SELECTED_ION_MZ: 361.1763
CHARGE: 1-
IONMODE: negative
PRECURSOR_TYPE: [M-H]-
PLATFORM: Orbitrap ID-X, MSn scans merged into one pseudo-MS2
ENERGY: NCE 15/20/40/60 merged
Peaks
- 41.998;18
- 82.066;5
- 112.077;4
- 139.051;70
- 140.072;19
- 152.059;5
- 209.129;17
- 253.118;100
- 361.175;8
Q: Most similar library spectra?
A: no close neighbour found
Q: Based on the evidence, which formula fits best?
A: C19H26N2O5
Q: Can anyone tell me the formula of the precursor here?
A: C19H25N2O5-
Q: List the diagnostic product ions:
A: 41.998 = cyanate
Q: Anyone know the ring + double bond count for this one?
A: 8
Q: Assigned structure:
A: CC(C)CC(NC(=O)C1CCCN1C(=O)OCc1ccccc1)C(=O)O
Q: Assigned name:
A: Prolylleucine
